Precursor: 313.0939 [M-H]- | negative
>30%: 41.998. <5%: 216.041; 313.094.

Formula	C15H14N4O4
Fragments	41.998 CNO-
Smiles	O=C1CC2(CN1)CN(C(=O)c1ccc(-c3noc(=O)[nH]3)cc1)C2
Instrument	Orbitrap ID-X
Collision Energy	NCE 45%
